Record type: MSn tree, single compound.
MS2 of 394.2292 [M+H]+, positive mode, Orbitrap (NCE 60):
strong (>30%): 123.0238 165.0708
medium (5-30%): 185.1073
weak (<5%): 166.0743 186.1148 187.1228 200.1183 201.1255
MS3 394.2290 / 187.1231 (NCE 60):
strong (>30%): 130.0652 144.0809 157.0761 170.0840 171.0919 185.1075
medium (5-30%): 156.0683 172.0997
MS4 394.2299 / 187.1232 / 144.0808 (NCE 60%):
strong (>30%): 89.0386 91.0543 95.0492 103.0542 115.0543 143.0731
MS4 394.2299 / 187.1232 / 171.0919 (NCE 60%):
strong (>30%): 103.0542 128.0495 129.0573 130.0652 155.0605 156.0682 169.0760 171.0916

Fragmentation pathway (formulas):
C24H29FN3O+, minus C12H14FNO gives C12H15N2+, minus C2H5N gives C10H10N+
C24H29FN3O+, minus C12H14FNO gives C12H15N2+, minus CH4 gives C11H11N2+
Q: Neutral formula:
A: C24H28FN3O
Q: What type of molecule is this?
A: Organic oxygen compounds > Organooxygen compounds > Carbonyl compounds
Q: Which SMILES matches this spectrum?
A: CN1CCN2c3c(cccc31)C1CN(CCCC(=O)c3ccc(F)cc3)CCC12
Q: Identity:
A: lumateperone
